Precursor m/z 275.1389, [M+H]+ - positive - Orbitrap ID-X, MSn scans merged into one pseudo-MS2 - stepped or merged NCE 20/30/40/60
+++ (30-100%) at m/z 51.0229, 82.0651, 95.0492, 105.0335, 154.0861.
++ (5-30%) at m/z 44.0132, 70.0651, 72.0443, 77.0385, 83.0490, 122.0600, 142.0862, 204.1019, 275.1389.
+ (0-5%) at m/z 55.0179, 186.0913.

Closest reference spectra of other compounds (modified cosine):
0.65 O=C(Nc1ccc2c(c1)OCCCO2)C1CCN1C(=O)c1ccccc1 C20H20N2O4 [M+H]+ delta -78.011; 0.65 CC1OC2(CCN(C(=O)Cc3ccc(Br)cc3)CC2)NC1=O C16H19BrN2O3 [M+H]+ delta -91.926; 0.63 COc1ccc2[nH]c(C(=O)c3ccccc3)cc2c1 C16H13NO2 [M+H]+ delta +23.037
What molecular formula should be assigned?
C15H18N2O3
Structurally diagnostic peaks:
105.0335 = benzoyl; 77.0385 = phenyl
2D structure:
CC1OC2(CCN(C(=O)c3ccccc3)CC2)NC1=O
